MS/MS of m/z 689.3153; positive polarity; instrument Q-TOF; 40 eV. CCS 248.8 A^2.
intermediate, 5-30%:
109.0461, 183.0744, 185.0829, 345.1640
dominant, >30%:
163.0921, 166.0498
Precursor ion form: [2M+H]+. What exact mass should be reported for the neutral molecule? 344.1536. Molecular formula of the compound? C19H21FN2O3. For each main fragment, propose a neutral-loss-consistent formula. 166.0498 C8H8NO3+, 163.0921 C11H12F+. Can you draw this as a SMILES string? CC(NC(=O)c1ccoc1)C(=O)NC(c1ccc(F)cc1)C1CCC1.
